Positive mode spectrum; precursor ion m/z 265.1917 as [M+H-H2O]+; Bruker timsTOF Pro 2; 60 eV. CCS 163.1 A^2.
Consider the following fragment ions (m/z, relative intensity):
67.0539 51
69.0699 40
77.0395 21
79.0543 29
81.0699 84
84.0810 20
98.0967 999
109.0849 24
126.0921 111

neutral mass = 282.1943
precursor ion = C15H25N2O2+
fragments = 126.0921 C7H12NO+; 98.0967 C6H12N+; 81.0699 C6H9+
formula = C15H26N2O3
rdbe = 4
groups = amide; lactam; alcohol
smiles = O=C(CN1CCCCCC1=O)NCC1CCCCC1O
